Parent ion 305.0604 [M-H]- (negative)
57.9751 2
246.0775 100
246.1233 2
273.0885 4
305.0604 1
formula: C15H10N6S
smiles: c1cccc2nc3c(C#N)c(C)cc(Sc4ncn[nH]4)n3c12
instrument: Orbitrap ID-X
collision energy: 30% (normalized)
